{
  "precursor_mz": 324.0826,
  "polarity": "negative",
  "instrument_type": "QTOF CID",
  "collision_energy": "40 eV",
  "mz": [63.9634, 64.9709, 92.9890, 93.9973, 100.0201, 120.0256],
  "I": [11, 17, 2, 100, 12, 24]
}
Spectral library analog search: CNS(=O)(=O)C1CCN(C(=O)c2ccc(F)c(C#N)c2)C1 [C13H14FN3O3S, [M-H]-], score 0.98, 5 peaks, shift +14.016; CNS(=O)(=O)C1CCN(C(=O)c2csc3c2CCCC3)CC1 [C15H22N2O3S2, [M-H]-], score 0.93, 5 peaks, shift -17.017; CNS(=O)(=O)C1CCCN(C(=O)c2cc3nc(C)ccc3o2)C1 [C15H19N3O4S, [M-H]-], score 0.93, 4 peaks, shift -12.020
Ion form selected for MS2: [M-H]-
Molecular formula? C14H16FN3O3S
Interpreted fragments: 120.0256 C7H3FN-; 93.9973 CH4NO2S-; 64.9709 HO2S-; 63.9634 O2S-
What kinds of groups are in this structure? amide, nitrile, sulfonamide, benzene ring, piperidine, aryl fluoride
Suggested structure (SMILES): CNS(=O)(=O)C1CCCN(C(=O)c2ccc(F)c(C#N)c2)C1
